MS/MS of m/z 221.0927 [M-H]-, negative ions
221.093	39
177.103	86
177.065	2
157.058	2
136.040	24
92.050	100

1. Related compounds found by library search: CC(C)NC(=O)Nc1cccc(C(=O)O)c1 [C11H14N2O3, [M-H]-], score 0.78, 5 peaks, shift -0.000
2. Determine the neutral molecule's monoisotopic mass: 222.1004
3. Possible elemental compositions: C9H16F2N2S (-1.1 ppm), C6H15ClN6O (+1.8 ppm), C11H14N2O3 (-2.1 ppm)
4. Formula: C11H14N2O3
5. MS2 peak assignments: 177.103 C10H13N2O-, 136.040 C7H6NO2-, 92.050 C6H6N-
6. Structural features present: carboxylic acid, urea, benzene ring
7. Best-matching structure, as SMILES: CC(C)NC(=O)Nc1ccc(C(=O)O)cc1
8. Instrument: Orbitrap ID-X
9. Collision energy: 20% (normalized)
